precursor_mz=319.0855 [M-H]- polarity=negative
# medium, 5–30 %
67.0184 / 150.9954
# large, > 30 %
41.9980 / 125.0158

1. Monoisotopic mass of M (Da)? 320.0928
2. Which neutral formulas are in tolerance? C16H17ClN2O3 (0.0 ppm), C7H19ClFN6O3P (-0.3 ppm), C13H20O7S (-0.6 ppm), C14H19ClF2N2S (+0.7 ppm), C12H21ClF3O2P (+2.5 ppm); 34 CHNOPSFCl formulas within 5 ppm
3. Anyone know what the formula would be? C16H17ClN2O3
4. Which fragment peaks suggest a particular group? 41.9980 = cyanate
5. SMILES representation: C(CCNC(=O)Cc1ccc(Cl)cc1)NC(=O)c1ccco1
6. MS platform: Orbitrap ID-X
7. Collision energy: NCE 60
